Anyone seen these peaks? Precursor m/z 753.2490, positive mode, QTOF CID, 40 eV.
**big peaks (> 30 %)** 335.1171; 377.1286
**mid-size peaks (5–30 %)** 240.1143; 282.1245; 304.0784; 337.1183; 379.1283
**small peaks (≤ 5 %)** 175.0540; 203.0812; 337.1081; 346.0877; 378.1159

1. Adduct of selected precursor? [2M+H]+
2. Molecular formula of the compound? C17H20N4O4S
3. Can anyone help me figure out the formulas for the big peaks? 335.1171 C15H19N4O3S+, 282.1245 C16H16N3O2+, 240.1143 C14H14N3O+
4. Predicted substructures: amide, sulfonamide, benzene ring
5. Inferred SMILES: CNS(=O)(=O)c1cc(C(=O)Nc2ccc3c(c2)CCN3C(C)=O)n(C)c1
